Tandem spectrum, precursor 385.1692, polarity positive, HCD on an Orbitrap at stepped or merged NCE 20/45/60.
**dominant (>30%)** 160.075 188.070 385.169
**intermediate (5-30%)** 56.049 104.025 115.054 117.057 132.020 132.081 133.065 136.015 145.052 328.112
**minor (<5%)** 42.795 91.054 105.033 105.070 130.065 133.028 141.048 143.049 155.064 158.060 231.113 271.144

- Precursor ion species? [M+H]+
- Neutral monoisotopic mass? 384.1620
- Possible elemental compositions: C20H24N4O2S (-0.2 ppm), C14H23F3N4O5 (-0.3 ppm), C13H24N10S2 (-2.0 ppm), C15H27F3N4S2 (-2.6 ppm); 49 CHNOPSFCl formulas within 5 ppm
- Molecular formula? C20H24N4O2S
- Peak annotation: 328.112 C17H18N3O2S+; 271.144 C16H19N2O2+; 188.070 C11H10NO2+; 160.075 C10H10NO+; 145.052 C9H7NO+; 132.081 C9H10N+; 117.057 C8H7N+; 56.049 C3H6N+
- Any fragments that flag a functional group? 105.033 = benzoyl
- Structure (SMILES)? Cc1csc(N2CCN(C(=O)c3ccc(C(=O)NC4CC4)cc3)CC2C)n1
